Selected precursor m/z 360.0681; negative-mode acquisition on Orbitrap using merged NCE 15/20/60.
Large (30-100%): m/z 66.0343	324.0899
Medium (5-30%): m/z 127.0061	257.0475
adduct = [M+Cl]-
formula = C18H16ClN3O
groups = amide, benzene ring, pyridine, aryl chloride
smiles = O=C(CC(c1ccccc1)n1cccc1)Nc1ccc(Cl)cn1
name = N-(5-chloropyridin-2-yl)-3-phenyl-3-(1H-pyrrol-1-yl)propanamide
